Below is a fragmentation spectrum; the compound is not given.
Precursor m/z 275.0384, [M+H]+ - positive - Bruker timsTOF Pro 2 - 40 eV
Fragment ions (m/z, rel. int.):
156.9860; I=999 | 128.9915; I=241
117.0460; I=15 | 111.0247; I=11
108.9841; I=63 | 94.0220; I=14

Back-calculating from [M+H]+, 275.0384 - 1.0073 yields a neutral mass of 274.0311 Da.
47 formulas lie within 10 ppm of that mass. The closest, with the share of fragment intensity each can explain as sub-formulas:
C14H8ClFN2O +0.7 ppm, 100%
C13H8FN2O2P +1.4 ppm, 100%
C13H13Cl2FO -5.9 ppm, 100%
Fragments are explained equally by C14H8ClFN2O and C13H13Cl2FO; identified formula C14H8ClFN2O (+0.7 ppm, RDBE 11).
Interpretation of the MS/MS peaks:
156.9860 C7H3ClFO+, loss of C7H6N2
128.9915 C6H3ClF+, loss of C8H6N2O
108.9841 C6H2Cl+, loss of C8H7FN2O
Candidate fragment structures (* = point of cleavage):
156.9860 *C(=O)c1ccc(Cl)cc1F
128.9915 *c1ccc(Cl)cc1F
108.9841 *c1ccc(Cl)cc1*
Structure: N#Cc1cccc(NC(=O)c2ccc(Cl)cc2F)c1 (C14H8ClFN2O).
